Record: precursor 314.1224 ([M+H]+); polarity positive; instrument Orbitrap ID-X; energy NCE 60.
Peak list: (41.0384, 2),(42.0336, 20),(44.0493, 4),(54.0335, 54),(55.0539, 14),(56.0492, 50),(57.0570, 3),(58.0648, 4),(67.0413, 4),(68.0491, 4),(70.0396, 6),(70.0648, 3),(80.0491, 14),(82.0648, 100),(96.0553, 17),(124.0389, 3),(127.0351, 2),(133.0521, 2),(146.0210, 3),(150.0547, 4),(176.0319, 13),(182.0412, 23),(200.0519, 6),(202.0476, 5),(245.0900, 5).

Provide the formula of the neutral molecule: C13H14F3N5O
Deduced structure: FC(F)(F)c1cc(OC2CN(CCn3nccn3)C2)ccn1
